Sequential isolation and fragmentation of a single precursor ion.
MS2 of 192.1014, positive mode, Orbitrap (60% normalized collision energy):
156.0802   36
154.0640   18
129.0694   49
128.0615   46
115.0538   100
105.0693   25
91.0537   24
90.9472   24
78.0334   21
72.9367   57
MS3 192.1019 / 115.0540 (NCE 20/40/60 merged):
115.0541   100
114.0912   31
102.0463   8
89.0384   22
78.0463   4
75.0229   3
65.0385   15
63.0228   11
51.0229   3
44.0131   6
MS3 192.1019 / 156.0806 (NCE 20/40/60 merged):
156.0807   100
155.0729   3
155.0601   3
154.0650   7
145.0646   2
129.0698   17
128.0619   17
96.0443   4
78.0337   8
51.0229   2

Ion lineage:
C11H14NO2+, minus C2H7NO2 gives C9H7+
C11H14NO2+, minus H4O2 gives C11H10N+
{"adduct": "[M+H]+", "formula": "C11H13NO2", "class": "Organic acids and derivatives > Carboxylic acids and derivatives", "smiles": "CNC1(C(=O)O)CCc2ccccc21", "name": "1-(methylamino)-2,3-dihydro-1H-indene-1-carboxylic acid"}
